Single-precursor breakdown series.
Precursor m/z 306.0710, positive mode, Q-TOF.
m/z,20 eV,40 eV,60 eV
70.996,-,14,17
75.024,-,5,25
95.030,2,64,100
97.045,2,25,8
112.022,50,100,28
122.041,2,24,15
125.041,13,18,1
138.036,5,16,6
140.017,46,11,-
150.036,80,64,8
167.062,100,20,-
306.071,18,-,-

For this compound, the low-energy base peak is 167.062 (C8H8FN2O+) and the high-energy base peak is 95.030 (C6H4F+).
ADDUCT: [M+H]+
FORMULA: C14H12FN3O2S
SMILES: o1nc(COc2cccc(F)c2)nc1Cc1csc(C)n1
NAME: 3-[(3-fluorophenoxy)methyl]-5-[(2-methyl-1,3-thiazol-4-yl)methyl]-1,2,4-oxadiazole
